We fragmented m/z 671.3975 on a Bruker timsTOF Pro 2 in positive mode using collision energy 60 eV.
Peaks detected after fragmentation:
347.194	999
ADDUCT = [2M+Na]+
FORMULA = C17H28N2O4
PRECURSOR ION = C34H56N4NaO8+
FRAGMENTS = 347.194 C17H28N2NaO4+
